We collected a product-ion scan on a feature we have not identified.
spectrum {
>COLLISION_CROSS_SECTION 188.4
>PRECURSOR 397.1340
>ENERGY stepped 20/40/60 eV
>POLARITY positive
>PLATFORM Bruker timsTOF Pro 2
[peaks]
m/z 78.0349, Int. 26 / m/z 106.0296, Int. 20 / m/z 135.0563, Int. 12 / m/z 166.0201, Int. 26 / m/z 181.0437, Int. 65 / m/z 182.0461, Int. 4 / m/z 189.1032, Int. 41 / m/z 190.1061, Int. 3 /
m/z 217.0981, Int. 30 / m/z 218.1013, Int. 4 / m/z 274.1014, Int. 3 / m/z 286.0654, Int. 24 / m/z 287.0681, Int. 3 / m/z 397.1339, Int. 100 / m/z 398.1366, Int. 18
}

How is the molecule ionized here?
[M+H]+
Neutral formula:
C20H20N4O3S
Compound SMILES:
COc1cccc2sc(NC(=O)C3CCN(C(=O)c4ccccn4)CC3)nc12
